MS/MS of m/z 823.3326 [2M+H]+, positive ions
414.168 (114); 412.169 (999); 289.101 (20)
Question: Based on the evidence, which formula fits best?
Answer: C22H25N3O3S
Question: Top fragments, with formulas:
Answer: 412.169 C22H26N3O3S+
Question: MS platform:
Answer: Bruker timsTOF Pro 2
Question: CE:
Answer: 20 eV
Question: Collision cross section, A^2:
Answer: 280.6
